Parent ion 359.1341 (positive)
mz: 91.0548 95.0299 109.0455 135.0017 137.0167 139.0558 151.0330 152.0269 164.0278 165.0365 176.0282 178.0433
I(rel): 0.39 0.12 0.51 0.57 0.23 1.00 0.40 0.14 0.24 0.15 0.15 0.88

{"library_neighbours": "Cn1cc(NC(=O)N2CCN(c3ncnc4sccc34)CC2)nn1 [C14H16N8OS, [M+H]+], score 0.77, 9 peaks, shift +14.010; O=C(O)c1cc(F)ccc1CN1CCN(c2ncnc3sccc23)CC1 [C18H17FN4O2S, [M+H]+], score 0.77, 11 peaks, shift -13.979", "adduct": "[M+H]+", "neutral_mass": "358.1264", "formula": "C18H19FN4OS", "diagnostic_ions": "109.0455 = fluorobenzyl; 91.0548 = benzyl/tropylium", "smiles": "OCc1ccc(F)c(CN2CCN(c3ncnc4sccc34)CC2)c1", "instrument": "Bruker timsTOF Pro 2", "collision_energy": "60 eV", "ccs": "182.0"}
